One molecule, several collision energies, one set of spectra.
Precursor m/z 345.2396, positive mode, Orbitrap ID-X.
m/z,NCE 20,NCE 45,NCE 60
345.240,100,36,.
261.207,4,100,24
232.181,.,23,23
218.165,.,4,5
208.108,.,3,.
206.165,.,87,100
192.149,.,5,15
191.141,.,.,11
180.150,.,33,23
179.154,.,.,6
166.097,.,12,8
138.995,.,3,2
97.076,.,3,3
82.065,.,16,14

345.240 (C18H29N6O+) rules the low-energy spectrum, and 206.165 (C12H20N3+) rules the high-energy one.
Adduct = [M+H]+
Fragments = 261.207 C15H25N4+; 232.181 C14H22N3+; 206.165 C12H20N3+; 192.149 C11H18N3+; 191.141 C11H17N3+; 180.150 C10H18N3+; 166.097 C8H12N3O+; 82.065 C5H8N+
Formula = C18H28N6O
Smiles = CCc1cc(N2CCN(Cc3nnc(C)o3)CC2)nc(C(C)(C)C)n1
Name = 2-tert-butyl-4-ethyl-6-{4-[(5-methyl-1,3,4-oxadiazol-2-yl)methyl]piperazin-1-yl}pyrimidine
